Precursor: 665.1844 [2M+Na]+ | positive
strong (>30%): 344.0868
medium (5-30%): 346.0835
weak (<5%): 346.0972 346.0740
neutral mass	321.0970
formula	C15H19N3OS2
rdbe	8
instrument	Bruker timsTOF Pro 2
collision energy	20 eV
ccs	231.6
